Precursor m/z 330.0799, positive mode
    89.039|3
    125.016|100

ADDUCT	[M+H]+
NEUTRAL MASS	329.0731
FORMULA	C17H13ClFN3O
FRAGMENTS	125.016 C7H6Cl+
DIAGNOSTIC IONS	125.016 = chlorobenzyl
NAME	N-[1-(4-chlorobenzyl)-1H-pyrazol-3-yl]-3-fluorobenzamide
SMILES	O=C(Nc1ccn(Cc2ccc(Cl)cc2)n1)c1cccc(F)c1
INSTRUMENT	Orbitrap ID-X
COLLISION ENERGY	60% (normalized)
